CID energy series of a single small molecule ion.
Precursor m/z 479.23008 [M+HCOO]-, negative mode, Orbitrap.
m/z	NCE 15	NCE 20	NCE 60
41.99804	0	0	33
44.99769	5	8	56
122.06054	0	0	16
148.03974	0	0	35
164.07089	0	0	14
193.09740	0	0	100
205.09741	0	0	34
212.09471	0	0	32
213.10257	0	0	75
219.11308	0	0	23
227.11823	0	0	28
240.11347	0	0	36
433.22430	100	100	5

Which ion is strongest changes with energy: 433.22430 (C25H29N4O3-) at the low end, 193.09740 (C10H13N2O2-) at the high end.
Identify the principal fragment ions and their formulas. 433.22430 C25H29N4O3-, 240.11347 C14H14N3O-, 227.11823 C14H15N2O-, 219.11308 C12H15N2O2-, 213.10257 C13H13N2O-, 205.09741 C11H13N2O2-, 193.09740 C10H13N2O2-, 164.07089 C9H10NO2-
What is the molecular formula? C25H30N4O3
Chemical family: Organic acids and derivatives / Carboxylic acids and derivatives
Any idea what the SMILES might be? COc1cccc(CNC(=O)CN2CCC3(CC2)N=C(c2ccc(C)c(C)c2)C(=O)N3)c1
